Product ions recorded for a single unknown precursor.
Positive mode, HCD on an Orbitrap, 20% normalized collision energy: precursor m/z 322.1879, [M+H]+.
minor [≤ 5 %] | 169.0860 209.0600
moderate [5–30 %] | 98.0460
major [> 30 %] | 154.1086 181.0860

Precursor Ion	C15H24N5O3+
Formula	C15H23N5O3
Rdbe	7
Smiles	c1c(CNc2nnn(CCCC)n2)cc(OC)c(OC)c1OC
Name	2-butyl-N-(3,4,5-trimethoxybenzyl)-2H-tetrazol-5-amine
